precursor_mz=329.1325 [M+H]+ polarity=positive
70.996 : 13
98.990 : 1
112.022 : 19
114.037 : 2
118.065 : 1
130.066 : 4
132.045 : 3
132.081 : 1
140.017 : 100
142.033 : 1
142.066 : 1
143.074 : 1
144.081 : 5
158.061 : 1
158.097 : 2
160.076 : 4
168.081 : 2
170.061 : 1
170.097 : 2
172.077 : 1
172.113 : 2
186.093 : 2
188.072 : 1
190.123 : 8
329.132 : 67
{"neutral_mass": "328.1245", "formula": "C18H20N2O2S", "fragments": "190.123 C12H16NO+, 160.076 C10H10NO+, 144.081 C10H10N+, 140.017 C6H6NOS+, 132.045 C8H6NO+, 130.066 C9H8N+, 112.022 C5H6NS+", "smiles": "Cc1nc(C)c(C(=O)N2CC3(CCOCC3)c3ccccc32)s1", "instrument": "Bruker timsTOF Pro 2", "collision_energy": "40 eV", "ccs": "180.8"}
